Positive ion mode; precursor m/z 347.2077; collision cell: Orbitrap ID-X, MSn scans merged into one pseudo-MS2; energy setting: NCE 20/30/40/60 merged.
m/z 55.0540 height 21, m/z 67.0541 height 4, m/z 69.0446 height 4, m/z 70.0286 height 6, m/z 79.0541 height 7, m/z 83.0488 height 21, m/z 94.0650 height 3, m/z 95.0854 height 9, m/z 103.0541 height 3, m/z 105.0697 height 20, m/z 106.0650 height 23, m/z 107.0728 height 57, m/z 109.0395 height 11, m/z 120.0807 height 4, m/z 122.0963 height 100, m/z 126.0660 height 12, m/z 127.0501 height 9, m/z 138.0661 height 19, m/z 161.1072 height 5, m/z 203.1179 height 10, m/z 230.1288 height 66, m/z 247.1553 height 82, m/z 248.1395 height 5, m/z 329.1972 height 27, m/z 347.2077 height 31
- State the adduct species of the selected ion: [M+H]+
- Monoisotopic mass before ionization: 346.2005
- What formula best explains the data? C18H26N4O3
- Determine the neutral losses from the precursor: H2O (water) to 329.1972
- What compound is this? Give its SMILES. COc1ccnc(NCC23CC(NC(=O)C4CC4C)(C2)C(C)(C)O3)n1
